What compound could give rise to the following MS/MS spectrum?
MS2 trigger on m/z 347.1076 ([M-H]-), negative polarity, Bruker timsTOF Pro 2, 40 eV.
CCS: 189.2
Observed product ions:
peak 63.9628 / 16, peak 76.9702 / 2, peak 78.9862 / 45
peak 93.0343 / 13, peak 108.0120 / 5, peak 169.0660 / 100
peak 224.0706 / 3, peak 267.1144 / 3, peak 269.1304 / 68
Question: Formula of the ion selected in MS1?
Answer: C17H19N2O4S-
Question: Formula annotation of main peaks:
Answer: 269.1304 C16H17N2O2-, 169.0660 C12H9O-, 78.9862 CH3O2S-
Question: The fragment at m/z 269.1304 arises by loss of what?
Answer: CH2O2S
Question: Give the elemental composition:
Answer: C17H20N2O4S
Question: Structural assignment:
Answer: CN(CC(=O)NCc1ccc(Oc2ccccc2)cc1)S(C)(=O)=O
Question: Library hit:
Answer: 2-(N-methylmethanesulfonamido)-N-[(4-phenoxyphenyl)methyl]acetamide
